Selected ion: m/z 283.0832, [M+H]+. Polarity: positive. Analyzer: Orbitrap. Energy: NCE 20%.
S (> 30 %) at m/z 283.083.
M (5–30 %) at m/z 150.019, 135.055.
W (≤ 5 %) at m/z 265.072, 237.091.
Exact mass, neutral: 282.0753
Assign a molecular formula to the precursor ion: C14H11N4O3+
Assign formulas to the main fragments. 150.019 C7H4NO3+
Propose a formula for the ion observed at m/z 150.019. C7H4NO3+
Give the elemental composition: C14H10N4O3
Which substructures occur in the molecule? amide, nitro, benzene ring, imidazole
Predicted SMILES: O=C(Nc1nc2ccccc2[nH]1)c1cccc([N+](=O)[O-])c1
